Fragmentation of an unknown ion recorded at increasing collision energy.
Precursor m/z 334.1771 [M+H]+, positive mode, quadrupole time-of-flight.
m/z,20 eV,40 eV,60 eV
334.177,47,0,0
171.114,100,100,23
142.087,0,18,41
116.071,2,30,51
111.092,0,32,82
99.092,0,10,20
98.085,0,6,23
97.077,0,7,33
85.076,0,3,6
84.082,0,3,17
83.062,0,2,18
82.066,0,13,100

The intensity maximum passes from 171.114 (C8H15N2O2+) at low energy to 82.066 (C5H8N+) at high energy.
- Interpreted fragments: 171.114 C8H15N2O2+, 142.087 C7H12NO2+, 116.071 C5H10NO2+, 111.092 C6H11N2+, 99.092 C5H11N2+, 98.085 C5H10N2+, 97.077 C5H9N2+, 84.082 C5H10N+
- Formula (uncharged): C17H23N3O4
- Structure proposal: COCC(=O)N1CCN(CC(=O)N2CCOc3ccccc32)CC1
